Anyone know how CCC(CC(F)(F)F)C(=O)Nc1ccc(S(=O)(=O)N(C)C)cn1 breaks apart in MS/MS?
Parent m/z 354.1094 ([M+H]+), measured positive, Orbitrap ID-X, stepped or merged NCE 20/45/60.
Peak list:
44.0495   4
59.0291   6
61.0447   14
65.0385   4
68.0494   3
77.0196   20
83.0603   3
85.0447   82
94.0525   22
95.0603   31
96.0443   13
105.0510   9
108.0113   24
110.0474   2
111.0552   43
159.0222   42
202.0645   100
203.0486   7
336.0990   7
354.1088   99
